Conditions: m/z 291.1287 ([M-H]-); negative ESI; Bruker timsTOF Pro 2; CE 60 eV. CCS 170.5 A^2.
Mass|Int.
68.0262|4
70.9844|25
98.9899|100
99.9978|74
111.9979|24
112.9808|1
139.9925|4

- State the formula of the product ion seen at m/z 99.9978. C2H2N3S-
- Going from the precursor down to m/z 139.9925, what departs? C10H17N
- What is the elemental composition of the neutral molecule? C14H20N4OS
- What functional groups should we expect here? amide, thioether
- Which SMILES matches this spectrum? O=C(CSc1nnc[nH]1)NC12CC3CC(CC(C3)C1)C2
